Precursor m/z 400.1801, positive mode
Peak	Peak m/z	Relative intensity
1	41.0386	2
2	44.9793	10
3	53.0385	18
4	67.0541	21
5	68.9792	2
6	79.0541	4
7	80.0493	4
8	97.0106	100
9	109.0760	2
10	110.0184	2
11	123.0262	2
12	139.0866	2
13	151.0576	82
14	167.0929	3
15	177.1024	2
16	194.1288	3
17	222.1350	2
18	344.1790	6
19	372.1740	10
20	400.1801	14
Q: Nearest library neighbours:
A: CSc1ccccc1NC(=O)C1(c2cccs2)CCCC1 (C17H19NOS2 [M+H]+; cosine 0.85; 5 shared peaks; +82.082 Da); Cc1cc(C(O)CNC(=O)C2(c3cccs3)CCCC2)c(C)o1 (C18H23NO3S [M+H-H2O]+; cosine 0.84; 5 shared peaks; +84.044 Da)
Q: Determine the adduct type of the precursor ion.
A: [M+H]+
Q: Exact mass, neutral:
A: 399.1729
Q: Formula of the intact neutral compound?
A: C20H25N5O2S
Q: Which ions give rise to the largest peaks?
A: 151.0576 C9H11S+; 97.0106 C5H5S+; 80.0493 C5H6N+; 67.0541 C5H7+; 53.0385 C4H5+
Q: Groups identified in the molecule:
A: amide, lactam, thiophene
Q: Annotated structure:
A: O=C1CCCN1Cc1cn(C2CN(C(=O)C3(c4cccs4)CCCC3)C2)nn1
Q: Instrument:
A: Orbitrap ID-X, MSn scans merged into one pseudo-MS2
Q: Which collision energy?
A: stepped or merged NCE 20/30/40/60
